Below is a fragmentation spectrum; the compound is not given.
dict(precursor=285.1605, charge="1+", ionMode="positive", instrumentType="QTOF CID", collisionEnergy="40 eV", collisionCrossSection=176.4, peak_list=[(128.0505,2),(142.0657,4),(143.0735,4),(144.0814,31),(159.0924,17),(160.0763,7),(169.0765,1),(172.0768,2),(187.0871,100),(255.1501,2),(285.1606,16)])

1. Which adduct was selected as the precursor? [M+H]+
2. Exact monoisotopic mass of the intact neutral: 284.1525
3. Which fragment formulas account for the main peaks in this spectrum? 187.0871 C11H11N2O+, 159.0924 C10H11N2+, 144.0814 C10H10N+, 143.0735 C10H9N+, 142.0657 C10H8N+
4. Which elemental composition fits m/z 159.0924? C10H11N2+
5. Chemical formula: C17H20N2O2
6. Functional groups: amide; alcohol; benzene ring; pyridine
7. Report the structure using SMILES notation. Cc1cc(C(=O)NC2CCC(O)CC2)c2ccccc2n1
